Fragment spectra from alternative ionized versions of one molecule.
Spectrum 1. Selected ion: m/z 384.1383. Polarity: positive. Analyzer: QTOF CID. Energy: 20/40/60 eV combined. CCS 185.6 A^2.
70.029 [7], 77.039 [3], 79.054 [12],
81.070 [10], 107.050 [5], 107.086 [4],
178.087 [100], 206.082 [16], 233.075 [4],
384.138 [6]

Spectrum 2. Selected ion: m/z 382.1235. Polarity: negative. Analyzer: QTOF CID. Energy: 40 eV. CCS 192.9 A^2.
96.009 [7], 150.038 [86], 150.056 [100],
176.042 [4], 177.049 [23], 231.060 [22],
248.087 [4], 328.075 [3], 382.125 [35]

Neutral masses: 383.1310 from 384.1383 as [M+H]+, 383.1308 from 382.1235 as [M-H]-.
Q: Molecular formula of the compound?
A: C20H21N3O3S
Q: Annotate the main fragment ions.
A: from the [M-H]- precursor, 231.060 C12H11N2OS-, 177.049 C9H9N2S-, 150.056 C8H8NO2-, 150.038 C8H8NS-, 96.009 C4H2NO2-
Q: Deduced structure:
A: CC(C(=O)Nc1sc2c(c1C#N)CCCC2)N1C(=O)C2CC=CCC2C1=O
